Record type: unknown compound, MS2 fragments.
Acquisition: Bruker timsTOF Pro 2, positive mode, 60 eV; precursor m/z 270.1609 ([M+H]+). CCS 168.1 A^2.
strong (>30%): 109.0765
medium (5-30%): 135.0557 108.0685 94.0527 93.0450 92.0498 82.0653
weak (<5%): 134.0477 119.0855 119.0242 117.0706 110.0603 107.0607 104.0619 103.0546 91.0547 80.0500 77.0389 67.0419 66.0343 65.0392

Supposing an [M+H]+ ion, M works out to 270.1609 - 1.0073 = 269.1536 Da.
12 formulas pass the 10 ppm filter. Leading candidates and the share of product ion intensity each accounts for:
C13H20FN3O2 -1.2 ppm, 99%
C16H19N3O +3.0 ppm, 99%
C9H16FN9 +8.7 ppm, 90%
C13H23N3OS -9.5 ppm, 98%
Coverage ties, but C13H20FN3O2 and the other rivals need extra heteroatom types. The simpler C16H19N3O is right (+3.0 ppm; RDBE 9).
Interpretation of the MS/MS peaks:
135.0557 C7H7N2O+, loss of C9H13N
109.0765 C6H9N2+, loss of C10H11NO
108.0685 C6H8N2+, loss of C10H12NO
94.0527 C5H6N2+, loss of C11H14NO
93.0450 C5H5N2+, loss of C11H15NO
92.0498 C6H6N+, loss of C10H14N2O
91.0547 C7H7+, loss of C9H13N3O; benzyl/tropylium
Proposed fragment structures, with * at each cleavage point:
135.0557 *C(=O)Nc1ccncc1C
109.0765 *Nc1ccncc1C
108.0685 *Nc1ccncc1C
94.0527 *Nc1ccncc1*
Formula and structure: C16H19N3O; c1cc(CNC(=O)Nc2ccncc2C)ccc1CC
